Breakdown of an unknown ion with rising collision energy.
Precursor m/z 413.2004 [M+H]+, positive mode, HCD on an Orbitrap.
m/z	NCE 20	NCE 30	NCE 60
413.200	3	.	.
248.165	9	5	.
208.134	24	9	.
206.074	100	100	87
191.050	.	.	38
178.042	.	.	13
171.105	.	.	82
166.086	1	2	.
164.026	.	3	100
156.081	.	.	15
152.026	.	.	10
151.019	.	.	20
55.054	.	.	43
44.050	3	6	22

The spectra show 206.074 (C12H13ClN+) as the strongest signal at low energy, with 164.026 (C9H7ClN+) taking its place at high energy.
{"fragments": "208.134 C12H18NO2+, 206.074 C12H13ClN+, 171.105 C12H13N+, 164.026 C9H7ClN+, 156.081 C11H10N+, 55.054 C4H7+, 44.050 C2H6N+", "formula": "C24H29ClN2O2", "class": "Indoles", "smiles": "CC(C)(Cc1c[nH]c2ccc(Cl)cc12)NCCOc1ccccc1OCC1CC1"}
